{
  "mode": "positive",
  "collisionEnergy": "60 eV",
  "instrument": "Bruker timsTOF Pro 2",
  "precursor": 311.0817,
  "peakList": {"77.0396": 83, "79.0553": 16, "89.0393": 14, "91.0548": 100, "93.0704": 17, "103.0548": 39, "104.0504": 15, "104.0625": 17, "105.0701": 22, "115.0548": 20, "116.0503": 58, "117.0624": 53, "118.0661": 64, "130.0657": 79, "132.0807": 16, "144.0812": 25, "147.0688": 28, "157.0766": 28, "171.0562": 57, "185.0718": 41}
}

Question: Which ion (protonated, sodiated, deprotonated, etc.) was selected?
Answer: [M+H]+
Question: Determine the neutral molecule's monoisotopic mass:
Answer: 310.0736
Question: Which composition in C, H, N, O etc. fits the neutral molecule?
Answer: C12H14N4O4S
Question: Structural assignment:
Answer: Cc1cc(NS(=O)(=O)c2cnnn2C)c(C(=O)O)cc1C
